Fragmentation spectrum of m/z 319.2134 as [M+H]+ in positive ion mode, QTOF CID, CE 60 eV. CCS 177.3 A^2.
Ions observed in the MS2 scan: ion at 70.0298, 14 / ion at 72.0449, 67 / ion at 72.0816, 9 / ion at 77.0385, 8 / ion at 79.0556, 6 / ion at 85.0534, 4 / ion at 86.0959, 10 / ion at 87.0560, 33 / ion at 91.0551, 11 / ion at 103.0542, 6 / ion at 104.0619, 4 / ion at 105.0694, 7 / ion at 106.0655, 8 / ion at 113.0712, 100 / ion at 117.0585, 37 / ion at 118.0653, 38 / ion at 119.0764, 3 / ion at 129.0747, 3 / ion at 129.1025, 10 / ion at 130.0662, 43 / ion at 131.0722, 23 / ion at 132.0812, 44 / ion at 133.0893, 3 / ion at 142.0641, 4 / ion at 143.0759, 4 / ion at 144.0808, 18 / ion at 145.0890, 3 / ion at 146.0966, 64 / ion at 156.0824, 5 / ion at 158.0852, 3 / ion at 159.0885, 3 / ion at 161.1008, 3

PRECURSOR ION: C17H27N4O2+
FORMULA: C17H26N4O2
RDBE: 7
SMILES: CC(C)N(CC(N)=O)CC(=O)NCCN1CCc2ccccc21
